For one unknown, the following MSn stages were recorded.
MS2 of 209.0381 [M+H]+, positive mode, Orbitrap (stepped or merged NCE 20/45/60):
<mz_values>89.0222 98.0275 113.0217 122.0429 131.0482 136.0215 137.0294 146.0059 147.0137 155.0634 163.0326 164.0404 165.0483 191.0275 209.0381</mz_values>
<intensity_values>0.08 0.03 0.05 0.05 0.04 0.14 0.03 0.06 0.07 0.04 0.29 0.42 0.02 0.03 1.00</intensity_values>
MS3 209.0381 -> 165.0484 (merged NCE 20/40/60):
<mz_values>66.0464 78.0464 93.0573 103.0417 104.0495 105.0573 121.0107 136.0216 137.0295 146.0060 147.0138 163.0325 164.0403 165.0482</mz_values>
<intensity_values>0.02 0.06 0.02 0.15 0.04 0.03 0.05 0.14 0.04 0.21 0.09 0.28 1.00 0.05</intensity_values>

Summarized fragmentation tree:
C9H9N2O2S+ -(CO2)-> C8H9N2S+
Deduce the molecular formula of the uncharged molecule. C9H8N2O2S. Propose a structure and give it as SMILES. Nc1nc2ccc(CC(=O)O)cc2s1.
